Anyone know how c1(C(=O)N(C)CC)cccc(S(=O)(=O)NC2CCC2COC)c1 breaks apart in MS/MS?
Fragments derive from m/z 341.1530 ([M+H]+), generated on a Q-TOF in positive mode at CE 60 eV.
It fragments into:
# dominant (above 30% of base peak)
104.026 [C7H4O+] 75.024 [C6H3+] 105.033 [C7H5O+] 147.069 [C9H9NO+] 103.018 [C7H3O+] 163.100 [C10H13NO+] 86.061 [C4H8NO+] 76.031 [C6H4+]
Collision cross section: 177.5
